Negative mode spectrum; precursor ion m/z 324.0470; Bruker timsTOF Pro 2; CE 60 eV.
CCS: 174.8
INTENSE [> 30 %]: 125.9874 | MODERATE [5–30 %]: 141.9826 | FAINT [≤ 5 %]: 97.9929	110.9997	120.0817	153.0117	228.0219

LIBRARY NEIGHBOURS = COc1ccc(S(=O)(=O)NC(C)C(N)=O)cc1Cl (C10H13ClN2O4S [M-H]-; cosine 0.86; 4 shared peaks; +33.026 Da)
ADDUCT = [M-H]-
NEUTRAL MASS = 325.0539
FORMULA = C15H16ClNO3S
FRAGMENTS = 125.9874 C6H3ClO-; 110.9997 C6H4Cl-
RDBE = 8
GROUPS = methoxy; aniline nitrogen; sulfonamide; benzene ring; aryl chloride
SMILES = COc1cc(S(=O)(=O)Nc2ccc(C)cc2C)ccc1Cl
NAME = 4-chloro-N-(2,4-dimethylphenyl)-3-methoxybenzene-1-sulfonamide
